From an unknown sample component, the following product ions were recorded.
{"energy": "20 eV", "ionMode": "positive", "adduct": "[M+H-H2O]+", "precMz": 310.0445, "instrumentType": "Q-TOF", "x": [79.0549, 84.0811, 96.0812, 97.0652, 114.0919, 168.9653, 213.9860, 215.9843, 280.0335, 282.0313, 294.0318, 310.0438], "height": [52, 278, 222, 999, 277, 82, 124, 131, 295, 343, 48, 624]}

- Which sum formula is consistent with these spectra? C14H18BrNO3
- Proposed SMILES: O=C(Cc1ccc(Br)cc1)NCC1(O)CCOCC1
- What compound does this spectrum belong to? 2-(4-bromophenyl)-N-[(4-hydroxyoxan-4-yl)methyl]acetamide
